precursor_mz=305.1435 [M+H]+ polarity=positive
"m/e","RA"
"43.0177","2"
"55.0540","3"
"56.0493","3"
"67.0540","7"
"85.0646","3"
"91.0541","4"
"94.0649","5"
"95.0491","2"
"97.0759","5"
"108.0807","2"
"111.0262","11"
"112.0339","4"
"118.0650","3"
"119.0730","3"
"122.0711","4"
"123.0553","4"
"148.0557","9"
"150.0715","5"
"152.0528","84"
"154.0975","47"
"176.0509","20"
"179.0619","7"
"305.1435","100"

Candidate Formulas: C10H23F2N2O4P (-0.4 ppm), C7H22ClFN8S (+0.5 ppm), C11H23ClF2N2O3 (-1.0 ppm), C9H19F3N4O4 (+1.3 ppm), C15H20N4OS (+1.5 ppm); 15 CHNOPSFCl formulas within 5 ppm
Formula: C15H20N4OS
Smiles: COc1nc(C)cc(N(C)Cc2nc3c(s2)CCCC3)n1
Instrument: Orbitrap ID-X
Collision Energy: NCE 20/45/60 merged
